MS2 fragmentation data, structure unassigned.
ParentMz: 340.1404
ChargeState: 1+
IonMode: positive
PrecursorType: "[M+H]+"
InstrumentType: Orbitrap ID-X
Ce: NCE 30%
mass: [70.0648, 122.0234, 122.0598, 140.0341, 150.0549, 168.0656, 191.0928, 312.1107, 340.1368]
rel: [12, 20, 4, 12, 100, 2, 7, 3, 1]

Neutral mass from [M+H]+: 340.1404 - 1.0073 = 339.1331 Da.
5 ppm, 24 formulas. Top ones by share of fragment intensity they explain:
C17H17N5O3 0.0 ppm, 100%
C17H25NO2S2 +1.3 ppm, 90%
C14H18FN5O4 -3.4 ppm, 100%
C16H21NO7 +3.9 ppm, 93%
C15H22N3O4P -4.9 ppm, 95%
Equal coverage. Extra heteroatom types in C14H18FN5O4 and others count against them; C17H17N5O3 stands (0.0 ppm, RDBE 12).
Working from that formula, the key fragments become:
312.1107 C15H14N5O3+, loss of ethylene (C2H4)
191.0928 C9H11N4O+, loss of C8H7NO2
150.0549 C8H8NO2+, loss of C9H10N4O
122.0598 C7H8NO+, loss of C10H10N4O2
122.0234 C6H4NO2+, loss of C11H14N4O
70.0648 C4H8N+, loss of C13H10N4O3; pyrrolinium (proline/pyrrolidine immonium)
Annotated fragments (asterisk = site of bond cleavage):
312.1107 *Oc1ncccc1C(=O)N1CCC(Oc2nccnc2C#N)C1
191.0928 *N1CCC(Oc2nccnc2C#N)C1
150.0549 *C(=O)c1cccnc1OCC
122.0598 *c1cccnc1OCC
Taken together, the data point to CCOc1ncccc1C(=O)N1CCC(Oc2nccnc2C#N)C1 (C17H17N5O3).
